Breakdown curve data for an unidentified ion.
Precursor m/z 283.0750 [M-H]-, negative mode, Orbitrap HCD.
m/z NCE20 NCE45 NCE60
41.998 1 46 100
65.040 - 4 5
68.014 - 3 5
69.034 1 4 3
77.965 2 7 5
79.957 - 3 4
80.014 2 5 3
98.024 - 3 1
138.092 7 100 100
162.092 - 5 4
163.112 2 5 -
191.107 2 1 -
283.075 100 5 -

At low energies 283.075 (C12H15N2O4S-) dominates the spectrum; 41.998 (CNO-) does so at high energies.
{"fragments": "138.092 C8H12NO-; 41.998 CNO-", "formula": "C12H16N2O4S", "smiles": "O=C(NS(=O)(=O)Cc1ccon1)C1CC2CCC1C2"}
